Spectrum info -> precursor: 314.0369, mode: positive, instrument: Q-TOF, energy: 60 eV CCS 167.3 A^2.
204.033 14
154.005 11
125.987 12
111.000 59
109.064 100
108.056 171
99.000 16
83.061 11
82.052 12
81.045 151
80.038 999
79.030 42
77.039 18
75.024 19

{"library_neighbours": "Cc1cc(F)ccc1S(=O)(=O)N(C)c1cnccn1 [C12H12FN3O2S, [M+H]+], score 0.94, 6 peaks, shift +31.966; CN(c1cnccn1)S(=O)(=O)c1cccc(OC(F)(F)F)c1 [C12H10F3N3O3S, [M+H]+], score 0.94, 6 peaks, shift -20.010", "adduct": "[M+H]+", "formula": "C12H12ClN3O3S", "groups": "methoxy; sulfonamide; benzene ring; aryl chloride", "smiles": "COc1ccc(Cl)cc1S(=O)(=O)N(C)c1cnccn1"}
